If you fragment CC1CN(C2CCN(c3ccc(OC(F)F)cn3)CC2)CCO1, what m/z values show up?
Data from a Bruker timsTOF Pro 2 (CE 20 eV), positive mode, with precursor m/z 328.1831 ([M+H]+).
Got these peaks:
intense [above 30% of base peak]: 227.0997 [C11H13F2N2O+]; 328.1839 [C16H24F2N3O2+]
moderate [5-30%]: 173.0529 [C7H7F2N2O+]
faint [below 5%]: 142.1235 [C8H16NO+]
